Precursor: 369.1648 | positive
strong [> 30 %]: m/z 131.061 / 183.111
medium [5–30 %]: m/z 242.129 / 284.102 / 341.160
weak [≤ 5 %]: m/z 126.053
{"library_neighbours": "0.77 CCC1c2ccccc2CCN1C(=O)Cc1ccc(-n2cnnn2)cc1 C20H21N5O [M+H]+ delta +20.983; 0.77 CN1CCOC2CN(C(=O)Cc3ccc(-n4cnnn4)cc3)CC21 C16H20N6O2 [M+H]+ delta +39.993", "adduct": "[M+H]+", "formula": "C16H19F3N6O", "smiles": "CC1CN(C(=O)Cc2ccc(-n3cnnn3)cc2)CCN1CC(F)(F)F", "name": "1-[3-methyl-4-(2,2,2-trifluoroethyl)piperazin-1-yl]-2-[4-(1H-1,2,3,4-tetrazol-1-yl)phenyl]ethan-1-one", "instrument": "Bruker timsTOF Pro 2", "collision_energy": "20 eV", "ccs": "191.7"}
